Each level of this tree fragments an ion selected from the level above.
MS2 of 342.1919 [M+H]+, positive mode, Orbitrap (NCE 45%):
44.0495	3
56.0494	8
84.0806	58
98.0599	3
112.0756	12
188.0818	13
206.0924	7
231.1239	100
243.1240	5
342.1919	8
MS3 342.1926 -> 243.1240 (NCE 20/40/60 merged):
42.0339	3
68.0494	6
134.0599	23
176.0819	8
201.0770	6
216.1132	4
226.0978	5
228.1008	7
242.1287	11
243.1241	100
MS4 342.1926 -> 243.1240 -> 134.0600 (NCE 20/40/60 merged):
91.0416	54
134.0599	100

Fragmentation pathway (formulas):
C18H24N5O2+ -(C5H9NO)-> C13H15N4O+ -(C5H7N3)-> C8H8NO+
Which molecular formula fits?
C18H23N5O2
What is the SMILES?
COc1ccc(-c2nnc3n2CCN(C(=O)C2CCCNC2)C3)cc1
Substance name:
3-[3-(4-METHOXYPHENYL)-5H,6H,7H,8H-[1,2,4]TRIAZOLO[4,3-A]PYRAZINE-7-CARBONYL]PIPERIDINE
